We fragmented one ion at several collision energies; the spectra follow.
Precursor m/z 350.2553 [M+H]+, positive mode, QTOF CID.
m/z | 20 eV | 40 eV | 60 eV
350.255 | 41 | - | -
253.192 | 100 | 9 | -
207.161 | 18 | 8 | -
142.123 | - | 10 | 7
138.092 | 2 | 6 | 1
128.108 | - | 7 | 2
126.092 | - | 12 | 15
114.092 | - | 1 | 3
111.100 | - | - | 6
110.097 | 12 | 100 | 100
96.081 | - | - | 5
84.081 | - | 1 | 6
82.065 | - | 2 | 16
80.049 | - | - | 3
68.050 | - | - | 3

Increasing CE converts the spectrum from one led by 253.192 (C14H25N2O2+) to one led by 110.097 (C7H12N+).
Peak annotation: 253.192 C14H25N2O2+; 207.161 C11H19N4+; 142.123 C8H16NO+; 126.092 C7H12NO+; 110.097 C7H12N+; 82.065 C5H8N+
Molecular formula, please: C18H31N5O2
Inferred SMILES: Cc1nc(C)n(CC2CCCN2C(C)C(=O)N2CC(C)OC(C)C2)n1
